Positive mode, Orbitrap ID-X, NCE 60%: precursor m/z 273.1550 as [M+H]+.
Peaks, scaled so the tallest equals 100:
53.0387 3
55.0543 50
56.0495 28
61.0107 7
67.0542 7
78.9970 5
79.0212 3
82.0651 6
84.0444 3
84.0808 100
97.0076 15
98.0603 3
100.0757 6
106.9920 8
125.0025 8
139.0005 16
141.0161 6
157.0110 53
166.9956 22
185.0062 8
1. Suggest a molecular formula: C11H20N4O4
2. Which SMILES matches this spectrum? CC1(CCOC(=O)NCCCCC(N)C(=O)O)N=N1
